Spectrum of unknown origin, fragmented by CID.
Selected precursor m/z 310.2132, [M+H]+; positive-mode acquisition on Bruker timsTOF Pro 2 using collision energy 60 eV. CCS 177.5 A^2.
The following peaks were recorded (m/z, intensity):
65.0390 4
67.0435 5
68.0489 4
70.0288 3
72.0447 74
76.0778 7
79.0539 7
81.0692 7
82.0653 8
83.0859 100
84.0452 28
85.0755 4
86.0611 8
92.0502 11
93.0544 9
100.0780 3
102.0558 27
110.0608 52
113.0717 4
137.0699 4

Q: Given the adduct [M+H]+, what is the neutral mass? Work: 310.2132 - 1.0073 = 309.2059 Da.
Entry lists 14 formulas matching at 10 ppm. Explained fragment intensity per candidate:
C9H27N9OS 0.0 ppm, 74%
C16H27N3O3 +2.2 ppm, 96%
C10H28N7O2P +5.5 ppm, 77%
C14H24FN7 -5.8 ppm, 78%
C9H24FN9O2 +7.2 ppm, 77%
Note: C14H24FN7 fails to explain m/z 84.0452, but C16H27N3O3 accounts for it as C4H6NO+.
Highest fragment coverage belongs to C16H27N3O3, which deviates by +2.2 ppm and has RDBE 5.
Subformula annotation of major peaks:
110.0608 C6H8NO+, loss of C10H20N2O2
102.0558 C4H8NO2+, loss of C12H20N2O
92.0502 C6H6N+, loss of C10H22N2O3
86.0611 C4H8NO+, loss of C12H20N2O2
84.0452 C4H6NO+, loss of C12H22N2O2
83.0859 C6H11+, loss of C10H17N3O3
82.0653 C5H8N+, loss of C11H20N2O3
81.0692 C6H9+, loss of C10H19N3O3
72.0447 C3H6NO+, loss of C13H22N2O2
Fragment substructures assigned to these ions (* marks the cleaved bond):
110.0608 *c1c(CC)noc1C
102.0558 *C(=O)N(*)CC(C)O
84.0452 *c1noc(C)c1*
83.0859 *C1CCCCC1
With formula C16H27N3O3, the structure that explains the spectrum is CCc1noc(C)c1NC(=O)N(CC(C)O)C1CCCCC1.
